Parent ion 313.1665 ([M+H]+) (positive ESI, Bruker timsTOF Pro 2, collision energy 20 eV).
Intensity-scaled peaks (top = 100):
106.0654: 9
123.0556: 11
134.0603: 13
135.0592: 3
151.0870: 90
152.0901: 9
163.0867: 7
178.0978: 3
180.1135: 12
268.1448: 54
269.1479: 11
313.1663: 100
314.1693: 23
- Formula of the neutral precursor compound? C17H20N4O2
- Ring/double-bond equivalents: 10
- Please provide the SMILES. CCOc1ncnc2c1CN(C(C(N)=O)c1ccccc1)CC2
